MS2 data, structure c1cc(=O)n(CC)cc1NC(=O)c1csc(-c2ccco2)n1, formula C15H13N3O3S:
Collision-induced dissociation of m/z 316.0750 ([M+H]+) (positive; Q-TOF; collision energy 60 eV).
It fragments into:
76.0186(0.04) [C5H2N+],78.0345(0.03) [C5H4N+],80.0501(0.12) [C5H6N+],91.0297(0.14) [C5H3N2+],97.0112(0.08),98.0077(0.03),105.0453(0.03) [C6H5N2+],106.0293(0.28) [C6H4NO+],119.0244(1.00) [C6H3N2O+],122.0063(0.04) [C6H4NS+],123.0141(0.16) [C6H5NS+],124.0219(0.44) [C6H6NS+],137.0350(0.76) [C6H5N2O2+],150.0012(0.04) [C7H4NOS+],152.0169(0.07) [C7H6NOS+],165.0663(0.07) [C8H9N2O2+],177.9964(0.06) [C8H4NO2S+]
